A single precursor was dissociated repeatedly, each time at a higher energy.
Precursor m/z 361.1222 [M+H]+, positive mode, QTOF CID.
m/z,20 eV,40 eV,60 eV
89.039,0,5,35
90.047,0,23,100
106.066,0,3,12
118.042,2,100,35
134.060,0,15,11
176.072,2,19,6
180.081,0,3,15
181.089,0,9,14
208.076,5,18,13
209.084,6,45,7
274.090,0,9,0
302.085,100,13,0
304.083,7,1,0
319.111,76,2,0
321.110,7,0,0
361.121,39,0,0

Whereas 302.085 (C16H16NO3S+) is the most intense fragment under gentle conditions, 90.047 (C7H6+) prevails under harsh ones.
Elemental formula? C18H20N2O4S
Structure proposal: CCS(=O)(=O)c1ccc(NC(=O)c2ccc(CNC(C)=O)cc2)cc1
